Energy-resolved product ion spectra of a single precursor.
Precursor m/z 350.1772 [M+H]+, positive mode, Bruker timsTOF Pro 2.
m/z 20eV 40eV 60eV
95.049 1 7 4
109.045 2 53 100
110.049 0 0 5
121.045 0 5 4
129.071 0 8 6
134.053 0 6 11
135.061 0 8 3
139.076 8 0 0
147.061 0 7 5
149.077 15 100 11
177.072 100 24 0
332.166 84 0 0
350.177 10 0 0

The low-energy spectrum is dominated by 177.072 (C11H10FO+), the high-energy spectrum by 109.045 (C7H6F+).
FRAGMENTS	332.166 C19H23FNO3+, 177.072 C11H10FO+, 149.077 C10H10F+, 134.053 C9H7F+, 109.045 C7H6F+
FORMULA	C19H24FNO4
SMILES	O=C(O)C(CNC(=O)C1(Cc2ccccc2F)CC1)C1CCOCC1
